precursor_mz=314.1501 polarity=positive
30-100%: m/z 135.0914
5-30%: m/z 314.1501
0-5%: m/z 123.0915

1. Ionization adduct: [M+H]+
2. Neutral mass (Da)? 313.1426
3. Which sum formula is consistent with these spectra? C17H19N3O3
4. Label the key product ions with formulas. 135.0914 C8H11N2+
5. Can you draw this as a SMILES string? COC(=O)c1ccc(C(=O)NCc2cc(C3CC3)n(C)n2)cc1
6. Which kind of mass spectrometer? Orbitrap ID-X
7. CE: NCE 20%
